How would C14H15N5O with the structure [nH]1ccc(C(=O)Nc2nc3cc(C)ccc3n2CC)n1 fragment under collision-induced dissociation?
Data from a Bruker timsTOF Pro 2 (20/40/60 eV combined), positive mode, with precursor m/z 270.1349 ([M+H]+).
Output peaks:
<peaks>
[69.045, 3%] (C3H5N2+)
[95.024, 48%] (C4H3N2O+)
[104.050, 2%]
[105.045, 3%]
[106.065, 3%]
[133.064, 4%]
[146.072, 11%] (C8H8N3+)
[147.079, 11%]
[148.087, 11%] (C8H10N3+)
[159.043, 3%]
[172.051, 2%] (C9H6N3O+)
[174.067, 20%] (C9H8N3O+)
[176.119, 24%] (C10H14N3+)
[177.103, 2%]
[184.087, 6%] (C11H10N3+)
[202.098, 26%] (C11H12N3O+)
[270.136, 100%] (C14H16N5O+)
</peaks>
